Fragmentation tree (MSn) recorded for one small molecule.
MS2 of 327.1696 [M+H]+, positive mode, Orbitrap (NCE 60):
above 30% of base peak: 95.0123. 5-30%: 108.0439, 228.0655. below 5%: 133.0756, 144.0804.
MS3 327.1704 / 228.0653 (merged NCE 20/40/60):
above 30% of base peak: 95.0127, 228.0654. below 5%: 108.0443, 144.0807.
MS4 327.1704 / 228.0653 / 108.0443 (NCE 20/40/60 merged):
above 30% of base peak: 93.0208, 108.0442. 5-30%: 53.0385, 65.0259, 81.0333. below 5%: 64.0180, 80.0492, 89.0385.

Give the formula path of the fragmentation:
C19H23N2O3+, minus C6H13N gives C13H10NO3+, minus C7H4O2 gives C6H6NO+
Formula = C19H22N2O3
Name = N-[2-(cyclohexylcarbamoyl)phenyl]-N-methylfuran-2-carboxamide
Smiles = CN(C(=O)c1ccco1)c1ccccc1C(=O)NC1CCCCC1
